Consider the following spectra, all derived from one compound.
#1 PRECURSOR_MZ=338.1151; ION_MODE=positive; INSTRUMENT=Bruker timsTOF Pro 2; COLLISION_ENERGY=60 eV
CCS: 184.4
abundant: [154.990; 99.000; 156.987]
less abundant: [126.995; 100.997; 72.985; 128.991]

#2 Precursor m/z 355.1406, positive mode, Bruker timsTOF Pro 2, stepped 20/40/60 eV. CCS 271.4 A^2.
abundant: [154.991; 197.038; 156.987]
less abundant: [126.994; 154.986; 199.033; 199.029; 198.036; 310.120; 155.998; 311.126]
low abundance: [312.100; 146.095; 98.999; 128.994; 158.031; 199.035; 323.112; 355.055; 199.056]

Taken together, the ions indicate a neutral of 354.1344 from 338.1151 as [M+H-NH3]+; 354.1333 from 355.1406 as [M+H]+.
Q: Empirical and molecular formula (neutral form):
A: C17H23ClN2O4
Q: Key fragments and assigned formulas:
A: from the [M+H]+ precursor, 311.126 C16H22ClNO3+; 310.120 C16H21ClNO3+; 155.998 C7H5ClO2+; 154.991 C7H4ClO2+; 126.994 C6H4ClO+
Q: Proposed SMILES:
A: COCC1(C(N)=O)CCCN1C(=O)c1ccc(OC(C)C)cc1Cl
Q: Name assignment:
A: 1-[2-chloro-4-(propan-2-yloxy)benzoyl]-2-(methoxymethyl)pyrrolidine-2-carboxamide
